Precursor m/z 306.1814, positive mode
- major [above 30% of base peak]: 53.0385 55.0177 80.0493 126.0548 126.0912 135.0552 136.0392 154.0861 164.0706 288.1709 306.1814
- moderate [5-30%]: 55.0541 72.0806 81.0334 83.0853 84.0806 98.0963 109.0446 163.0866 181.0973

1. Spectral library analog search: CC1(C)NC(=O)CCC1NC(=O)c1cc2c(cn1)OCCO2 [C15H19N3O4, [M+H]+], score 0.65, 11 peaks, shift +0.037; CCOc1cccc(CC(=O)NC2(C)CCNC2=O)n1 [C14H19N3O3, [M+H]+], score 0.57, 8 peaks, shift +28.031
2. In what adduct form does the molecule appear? [M+H]+
3. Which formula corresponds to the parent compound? C16H23N3O3
4. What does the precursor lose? H2O (water) to 288.1709
5. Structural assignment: CCOc1cccc(CC(=O)NC2CCC(=O)NC2(C)C)n1
6. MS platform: Orbitrap ID-X, MSn scans merged into one pseudo-MS2
7. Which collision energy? NCE 20/30/40/60 merged
